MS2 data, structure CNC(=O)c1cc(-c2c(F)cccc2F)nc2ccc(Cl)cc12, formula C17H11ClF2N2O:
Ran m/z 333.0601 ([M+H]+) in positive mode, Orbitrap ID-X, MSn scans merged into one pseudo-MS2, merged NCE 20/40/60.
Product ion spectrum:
dominant [above 30% of base peak]: 333.0599 | intermediate [5-30%]: 99.0228,100.0180,127.0415,154.0398,162.0104,180.0210,276.0386,292.0336,305.0651 | minor [below 5%]: 58.0286,75.0228,126.0337,150.0104,275.0310
